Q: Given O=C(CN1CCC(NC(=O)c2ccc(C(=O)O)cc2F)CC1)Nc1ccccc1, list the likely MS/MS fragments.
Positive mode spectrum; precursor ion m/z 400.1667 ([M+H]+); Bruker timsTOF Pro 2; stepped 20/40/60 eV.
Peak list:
high [30-100%]: 400.1677 [C21H23FN3O4+]; 167.0143 [C8H4FO3+]; 236.0728 [C12H11FNO3+]; 279.1149 [C14H16FN2O3+]. low [0-5%]: 96.0812 [C6H10N+]; 106.0656 [C7H8N+]; 217.1342.
Ion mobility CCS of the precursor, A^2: 203.6
